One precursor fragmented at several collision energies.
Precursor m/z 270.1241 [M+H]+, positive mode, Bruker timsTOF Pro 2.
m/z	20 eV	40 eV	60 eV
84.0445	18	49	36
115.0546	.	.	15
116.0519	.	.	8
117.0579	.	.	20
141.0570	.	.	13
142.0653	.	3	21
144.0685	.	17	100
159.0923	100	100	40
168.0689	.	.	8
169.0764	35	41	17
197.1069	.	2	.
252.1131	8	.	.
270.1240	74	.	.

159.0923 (C10H11N2+) rules the low-energy spectrum, and 144.0685 (C9H8N2+) rules the high-energy one.
1. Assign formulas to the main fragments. 169.0764 C11H9N2+; 159.0923 C10H11N2+; 144.0685 C9H8N2+; 142.0653 C10H8N+; 141.0570 C10H7N+; 84.0445 C4H6NO+
2. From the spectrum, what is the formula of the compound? C15H15N3O2
3. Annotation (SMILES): Cc1cc(NC(=O)C2CCC(=O)N2)c2ncccc2c1
